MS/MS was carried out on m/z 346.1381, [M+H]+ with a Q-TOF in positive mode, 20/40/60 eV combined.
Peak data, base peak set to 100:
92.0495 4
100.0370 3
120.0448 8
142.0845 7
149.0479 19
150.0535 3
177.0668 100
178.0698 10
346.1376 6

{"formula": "C15H18F3N3O3", "smiles": "O=C(CNc1ccc2oc(=O)n(C)c2c1)N(CC(F)(F)F)C(C)C", "name": "2-[(3-methyl-2-oxo-2,3-dihydro-1,3-benzoxazol-5-yl)amino]-N-(propan-2-yl)-N-(2,2,2-trifluoroethyl)acetamide"}
